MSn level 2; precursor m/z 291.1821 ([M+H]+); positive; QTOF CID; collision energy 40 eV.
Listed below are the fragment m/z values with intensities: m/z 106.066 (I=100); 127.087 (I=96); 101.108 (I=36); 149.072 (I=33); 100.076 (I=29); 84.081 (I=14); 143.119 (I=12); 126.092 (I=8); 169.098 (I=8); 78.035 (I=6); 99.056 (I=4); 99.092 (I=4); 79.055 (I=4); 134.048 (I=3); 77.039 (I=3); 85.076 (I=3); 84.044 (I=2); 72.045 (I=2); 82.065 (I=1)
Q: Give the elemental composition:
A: C15H22N4O2
Q: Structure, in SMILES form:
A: c1(C(C)NC(=O)N2CCCN(C(C)=O)CC2)cccnc1
